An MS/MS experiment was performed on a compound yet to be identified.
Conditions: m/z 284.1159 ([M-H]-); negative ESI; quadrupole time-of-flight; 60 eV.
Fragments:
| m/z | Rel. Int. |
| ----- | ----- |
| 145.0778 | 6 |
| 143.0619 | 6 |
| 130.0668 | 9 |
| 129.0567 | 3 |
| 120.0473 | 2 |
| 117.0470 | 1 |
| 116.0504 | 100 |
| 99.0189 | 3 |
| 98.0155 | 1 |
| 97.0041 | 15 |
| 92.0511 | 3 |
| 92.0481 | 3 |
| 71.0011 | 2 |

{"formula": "C14H15N5O2", "groups": "amide; urea; benzene ring; pyrazole", "name": "2-oxo-N-{[2-(1H-pyrazol-1-yl)phenyl]methyl}imidazolidine-4-carboxamide", "smiles": "c1(-n2cccn2)ccccc1CNC(=O)C1CNC(=O)N1"}
